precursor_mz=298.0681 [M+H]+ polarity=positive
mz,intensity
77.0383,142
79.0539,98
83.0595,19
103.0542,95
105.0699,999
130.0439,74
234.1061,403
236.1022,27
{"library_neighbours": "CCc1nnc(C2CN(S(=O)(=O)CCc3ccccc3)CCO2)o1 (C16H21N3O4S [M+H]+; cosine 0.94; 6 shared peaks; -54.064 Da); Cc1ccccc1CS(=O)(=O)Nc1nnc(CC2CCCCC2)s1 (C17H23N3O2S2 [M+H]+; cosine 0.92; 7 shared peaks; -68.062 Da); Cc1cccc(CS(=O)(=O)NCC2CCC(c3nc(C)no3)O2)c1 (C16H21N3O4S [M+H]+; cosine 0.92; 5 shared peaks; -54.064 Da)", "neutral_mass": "297.0606", "formula": "C12H15N3O2S2", "fragments": "130.0439 C4H8N3S+, 105.0699 C8H9+, 103.0542 C8H7+, 79.0539 C6H7+, 77.0383 C6H5+", "smiles": "S(=O)(=O)(Cc1ccccc1C)Nc1nnc(CC)s1", "instrument": "Bruker timsTOF Pro 2", "collision_energy": "20/40/60 eV combined", "ccs": "160.1"}
